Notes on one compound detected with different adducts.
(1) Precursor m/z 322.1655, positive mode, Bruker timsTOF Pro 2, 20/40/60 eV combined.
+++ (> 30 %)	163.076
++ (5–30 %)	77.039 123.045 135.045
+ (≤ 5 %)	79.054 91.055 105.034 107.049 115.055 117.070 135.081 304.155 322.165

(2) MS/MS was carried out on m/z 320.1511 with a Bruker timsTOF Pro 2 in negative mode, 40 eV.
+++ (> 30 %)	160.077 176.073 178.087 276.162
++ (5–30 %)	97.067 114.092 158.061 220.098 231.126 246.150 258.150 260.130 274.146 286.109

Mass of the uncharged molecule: 321.1582 from 322.1655 as [M+H]+, 321.1584 from 320.1511 as [M-H]-.
{"formula": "C17H23NO5", "fragments": "from the [M+H]+ precursor, 304.155 C17H22NO4+, 163.076 C10H11O2+, 135.045 C8H7O2+, 123.045 C7H7O2+, 77.039 C6H5+", "smiles": "CC(C)(CC(=O)O)CC(=O)NCc1ccc2c(c1)OCCCO2"}
